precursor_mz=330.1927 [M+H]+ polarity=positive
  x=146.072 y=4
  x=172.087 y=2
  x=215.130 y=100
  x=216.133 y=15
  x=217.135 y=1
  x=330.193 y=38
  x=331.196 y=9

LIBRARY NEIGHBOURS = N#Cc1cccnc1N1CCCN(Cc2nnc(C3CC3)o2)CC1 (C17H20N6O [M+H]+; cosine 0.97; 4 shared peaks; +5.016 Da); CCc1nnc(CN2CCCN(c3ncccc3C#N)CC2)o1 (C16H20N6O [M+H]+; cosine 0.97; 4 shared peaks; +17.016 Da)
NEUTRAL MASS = 329.1852
CANDIDATE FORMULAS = C9H25ClFN9O (-0.1 ppm), C17H23N5O2 (+0.8 ppm), C16H27NO6 (+4.8 ppm), C15H22F3N5 (+8.2 ppm); 26 CHNOPSFCl formulas within 10 ppm
FORMULA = C17H23N5O2
SMILES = CC(C(=O)N1CCOCC1)N1CCN(c2cc(C#N)ccn2)CC1
NAME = 2-{4-[1-(morpholin-4-yl)-1-oxopropan-2-yl]piperazin-1-yl}pyridine-4-carbonitrile
INSTRUMENT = Bruker timsTOF Pro 2
COLLISION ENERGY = 20 eV
CCS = 186.5
